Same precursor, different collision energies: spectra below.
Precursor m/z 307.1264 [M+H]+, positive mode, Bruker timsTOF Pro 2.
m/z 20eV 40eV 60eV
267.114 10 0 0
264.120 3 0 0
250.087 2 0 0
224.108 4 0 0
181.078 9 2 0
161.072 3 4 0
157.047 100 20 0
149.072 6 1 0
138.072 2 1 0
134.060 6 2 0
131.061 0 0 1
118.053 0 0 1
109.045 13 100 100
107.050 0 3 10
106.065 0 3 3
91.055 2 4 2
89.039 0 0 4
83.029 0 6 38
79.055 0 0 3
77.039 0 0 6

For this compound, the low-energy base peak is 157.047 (C8H7F2O+) and the high-energy base peak is 109.045 (C7H6F+).
Label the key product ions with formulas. 157.047 C8H7F2O+; 109.045 C7H6F+
Elemental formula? C16H16F2N2O2
Report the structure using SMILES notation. Cc1ccc(NCc2ccccc2OC(F)F)cc1C(N)=O
